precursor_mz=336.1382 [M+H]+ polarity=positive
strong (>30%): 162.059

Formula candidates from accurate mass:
C12H24ClF2NO5 (-0.5 ppm), C16H21N3O3S (+1.7 ppm), C15H23ClFNO4 (+2.9 ppm), C9H24ClFN5O3P (+5.9 ppm), C13H25N3O3S2 (-8.4 ppm); 59 CHNOPSFCl formulas within 10 ppm
Candidate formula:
C16H21N3O3S
Tentative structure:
CC1CS(=O)(=O)CCN1Cc1nc(CCc2ccccc2)no1
MS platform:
Bruker timsTOF Pro 2
Energy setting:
20 eV
Collision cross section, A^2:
170.2
